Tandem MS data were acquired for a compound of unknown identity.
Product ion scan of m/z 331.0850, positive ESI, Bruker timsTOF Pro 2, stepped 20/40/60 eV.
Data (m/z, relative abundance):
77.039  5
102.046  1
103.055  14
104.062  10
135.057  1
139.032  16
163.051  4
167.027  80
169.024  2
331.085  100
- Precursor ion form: [M+H]+
- How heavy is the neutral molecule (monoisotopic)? 330.0771
- Main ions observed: 167.027 C9H8ClO+; 163.051 C8H7N2O2+; 139.032 C8H8Cl+; 104.062 C8H8+; 103.055 C8H7+; 77.039 C6H5+
- Suggest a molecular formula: C17H15ClN2O3
- Does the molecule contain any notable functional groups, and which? amide, lactam, benzene ring, aryl chloride
- Canonical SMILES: Cc1cc(Cl)c(C(=O)Nc2ccc3c(c2)OCC(=O)N3)cc1C
- What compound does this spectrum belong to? 2-chloro-4,5-dimethyl-N-(3-oxo-3,4-dihydro-2H-1,4-benzoxazin-7-yl)benzamide
